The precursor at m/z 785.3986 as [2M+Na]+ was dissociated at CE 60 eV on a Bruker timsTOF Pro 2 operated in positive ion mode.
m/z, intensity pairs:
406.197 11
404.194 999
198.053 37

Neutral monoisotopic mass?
381.2052
What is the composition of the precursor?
C44H54N6NaO6+
Anyone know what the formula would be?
C22H27N3O3
Unsaturation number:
11
Q: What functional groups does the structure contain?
amide; aniline nitrogen; benzene ring; morpholine
Give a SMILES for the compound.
CN(Cc1ccccc1N1CCOCC1)C(=O)CCNC(=O)c1ccccc1
